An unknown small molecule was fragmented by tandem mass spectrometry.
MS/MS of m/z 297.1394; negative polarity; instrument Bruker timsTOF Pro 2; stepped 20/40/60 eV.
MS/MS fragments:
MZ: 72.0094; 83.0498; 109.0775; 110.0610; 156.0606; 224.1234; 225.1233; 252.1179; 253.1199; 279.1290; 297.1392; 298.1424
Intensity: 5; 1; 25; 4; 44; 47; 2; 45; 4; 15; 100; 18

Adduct [M-H]- -> M = 297.1394 + 1.0073 = 298.1467 Da
Taking C13H22N4O2S from the 25 candidates at 10 ppm (+1.1 ppm error, RDBE 5).
Fragment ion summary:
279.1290 C13H19N4OS-, loss of water (H2O)
252.1179 C12H18N3OS-, loss of formamide (or NH3 + CO) (CH3NO)
224.1234 C11H18N3S-, loss of C2H3NO2
156.0606 C6H10N3S-, loss of C7H11NO2
110.0610 C6H8NO-, loss of C7H13N3OS
109.0775 C6H9N2-, loss of C7H12N2O2S
72.0094 C2H2NO2-, loss of C11H19N3S
Fragment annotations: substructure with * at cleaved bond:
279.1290 *C(C(N)=O)C1CCN(c2nc(C(C)(C)C)ns2)CC1
252.1179 *C(O)C1CCN(c2nc(C(C)(C)C)ns2)CC1
224.1234 *C1CCN(c2nc(C(C)(C)C)ns2)CC1
156.0606 *N(*)c1nc(C(C)(C)C)ns1
Result: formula C13H22N4O2S, SMILES CC(C)(C)c1nsc(N2CCC(C(O)C(N)=O)CC2)n1
